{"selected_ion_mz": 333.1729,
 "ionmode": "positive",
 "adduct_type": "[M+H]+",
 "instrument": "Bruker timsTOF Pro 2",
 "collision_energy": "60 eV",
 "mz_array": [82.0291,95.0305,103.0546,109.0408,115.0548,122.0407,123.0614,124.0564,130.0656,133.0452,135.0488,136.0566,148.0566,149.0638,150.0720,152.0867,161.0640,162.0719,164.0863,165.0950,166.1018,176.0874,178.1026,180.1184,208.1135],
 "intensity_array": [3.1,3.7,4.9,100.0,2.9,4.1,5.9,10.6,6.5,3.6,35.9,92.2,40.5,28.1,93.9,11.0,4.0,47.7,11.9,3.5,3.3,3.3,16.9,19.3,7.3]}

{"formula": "C17H21FN4O2", "rdbe": "9", "smiles": "Cc1[nH]ncc1C(=O)NC(C)c1cc(F)ccc1N1CCOCC1"}
